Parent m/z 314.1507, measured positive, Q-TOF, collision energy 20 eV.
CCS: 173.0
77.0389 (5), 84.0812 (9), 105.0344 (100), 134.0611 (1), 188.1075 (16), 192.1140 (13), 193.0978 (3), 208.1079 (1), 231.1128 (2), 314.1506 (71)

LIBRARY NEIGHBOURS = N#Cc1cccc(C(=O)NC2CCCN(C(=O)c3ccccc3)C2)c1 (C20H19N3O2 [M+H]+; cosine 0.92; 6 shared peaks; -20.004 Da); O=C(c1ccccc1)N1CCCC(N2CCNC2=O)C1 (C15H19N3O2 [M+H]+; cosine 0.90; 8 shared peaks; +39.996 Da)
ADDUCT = [M+H]+
CANDIDATE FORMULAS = C17H19N3O3 (+2.5 ppm), C15H24NO4P (-2.8 ppm), C13H23F3NO2P (+5.0 ppm), C13H25ClFNO4 (-7.0 ppm); 34 CHNOPSFCl formulas within 10 ppm
FORMULA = C17H19N3O3
PRECURSOR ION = C17H20N3O3+
FRAGMENTS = 192.1140 C10H14N3O+; 188.1075 C12H14NO+; 105.0344 C7H5O+
SMILES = Cc1cc(C(=O)NC2CCCN(C(=O)c3ccccc3)C2)no1
